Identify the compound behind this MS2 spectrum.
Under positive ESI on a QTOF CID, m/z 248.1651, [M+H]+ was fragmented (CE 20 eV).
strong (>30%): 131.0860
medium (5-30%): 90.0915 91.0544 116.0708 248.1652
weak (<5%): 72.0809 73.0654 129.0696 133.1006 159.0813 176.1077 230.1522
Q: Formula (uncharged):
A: C15H21NO2
Q: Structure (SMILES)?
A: CCC(CO)NC(=O)C(c1ccccc1)C1CC1
Q: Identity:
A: 2-cyclopropyl-N-(1-hydroxybutan-2-yl)-2-phenylacetamide
